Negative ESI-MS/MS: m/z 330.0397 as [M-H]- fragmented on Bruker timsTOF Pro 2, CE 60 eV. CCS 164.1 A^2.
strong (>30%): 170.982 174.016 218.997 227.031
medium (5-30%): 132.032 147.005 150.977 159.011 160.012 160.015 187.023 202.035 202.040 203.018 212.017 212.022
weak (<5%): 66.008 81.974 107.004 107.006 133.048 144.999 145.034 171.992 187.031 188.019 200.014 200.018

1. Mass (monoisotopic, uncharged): 331.0463
2. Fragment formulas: 218.997 C6H2F3N4S-; 187.023 C6H2F3N4-; 66.008 C2N3-
3. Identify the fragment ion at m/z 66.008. C2N3-
4. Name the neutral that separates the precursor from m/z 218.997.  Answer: C4H5N3O
5. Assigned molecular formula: C10H8F3N7OS
6. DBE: 9
7. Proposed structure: c1nc2nc(C(F)(F)F)cc(Sc3nnc(COC)[nH]3)n2n1
8. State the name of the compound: 3-(methoxymethyl)-5-{[5-(trifluoromethyl)-[1,2,4]triazolo[1,5-a]pyrimidin-7-yl]sulfanyl}-4H-1,2,4-triazole
